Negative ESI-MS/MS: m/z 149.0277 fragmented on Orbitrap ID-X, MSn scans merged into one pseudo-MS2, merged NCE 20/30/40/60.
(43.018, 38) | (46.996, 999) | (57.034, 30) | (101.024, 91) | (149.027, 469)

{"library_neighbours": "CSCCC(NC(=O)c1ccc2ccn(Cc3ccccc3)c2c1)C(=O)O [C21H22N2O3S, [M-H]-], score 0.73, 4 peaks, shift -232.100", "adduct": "[M-H]-", "candidate_formulas": "C5H10O3S (-0.6 ppm), C3H4F2N4O (-2.3 ppm)", "formula": "C5H10O3S", "fragments": "101.024 C4H5O3-, 57.034 C3H5O-, 46.996 CH3S-, 43.018 C2H3O-", "np_class": "Fatty acids; Fatty Acids and Conjugates; Hydroxy fatty acids", "smiles": "CSCCC(O)C(=O)O", "name": "2-Hydroxy-4-(methylthio)butyric acid", "reported_from": "Arabidopsis thaliana"}
